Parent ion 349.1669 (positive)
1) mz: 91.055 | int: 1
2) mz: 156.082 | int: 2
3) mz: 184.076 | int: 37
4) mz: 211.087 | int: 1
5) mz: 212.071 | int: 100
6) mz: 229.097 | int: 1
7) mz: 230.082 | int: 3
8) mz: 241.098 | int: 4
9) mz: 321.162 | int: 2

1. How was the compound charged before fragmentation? [M+H]+
2. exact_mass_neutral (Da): 348.1586
3. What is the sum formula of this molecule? C20H20N4O2
4. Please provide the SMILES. C#CCCC1(CCNC(=O)c2nc(-c3ccccc3)oc2C2CC2)N=N1
5. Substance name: N-{2-[3-(but-3-yn-1-yl)-3H-diazirin-3-yl]ethyl}-5-cyclopropyl-2-phenyl-1,3-oxazole-4-carboxamide
6. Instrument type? Bruker timsTOF Pro 2
7. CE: 20 eV
8. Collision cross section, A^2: 186.2
